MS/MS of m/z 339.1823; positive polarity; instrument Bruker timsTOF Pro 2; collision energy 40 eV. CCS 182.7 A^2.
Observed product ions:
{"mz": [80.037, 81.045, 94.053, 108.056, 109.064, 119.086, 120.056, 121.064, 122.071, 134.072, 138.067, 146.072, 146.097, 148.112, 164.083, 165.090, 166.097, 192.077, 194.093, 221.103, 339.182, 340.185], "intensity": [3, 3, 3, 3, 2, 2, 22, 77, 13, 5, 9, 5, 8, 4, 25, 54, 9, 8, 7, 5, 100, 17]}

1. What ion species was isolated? [M+H]+
2. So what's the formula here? C19H22N4O2
3. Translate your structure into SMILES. Cc1ccc2c(c1)CN(C(=O)C1CC(O)CN1c1ccncn1)CC2
4. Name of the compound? 5-(7-methyl-1,2,3,4-tetrahydroisoquinoline-2-carbonyl)-1-(pyrimidin-4-yl)pyrrolidin-3-ol
